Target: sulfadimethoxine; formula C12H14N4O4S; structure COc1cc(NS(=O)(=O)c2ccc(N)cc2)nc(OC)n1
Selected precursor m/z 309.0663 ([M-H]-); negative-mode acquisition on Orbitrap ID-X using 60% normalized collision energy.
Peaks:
Large (>30%):
66.0093
Medium (5-30%):
41.9981	64.0062	65.0140	65.9981	92.0249 [C4H2N3-]	122.0355 [C5H4N3O-]	131.0609	139.0381 [C5H5N3O2-]	144.0561	154.0616 [C6H8N3O2-]	171.0228 [C6H7N2O2S-]
